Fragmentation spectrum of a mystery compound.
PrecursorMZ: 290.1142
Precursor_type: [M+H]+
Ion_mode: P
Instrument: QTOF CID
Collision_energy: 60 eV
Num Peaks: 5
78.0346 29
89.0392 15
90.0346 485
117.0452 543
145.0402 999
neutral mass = 289.1063
precursor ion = C14H16N3O4+
fragments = 145.0402 C8H5N2O+; 117.0452 C7H5N2+; 90.0346 C6H4N+
formula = C14H15N3O4
rdbe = 9
groups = carboxylic acid; amide; pyridine; morpholine; pyrazole
name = 2-(4-{pyrazolo[1,5-a]pyridine-3-carbonyl}morpholin-2-yl)acetic acid
smiles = O=C(O)CC1CN(C(=O)c2cnn3ccccc23)CCO1
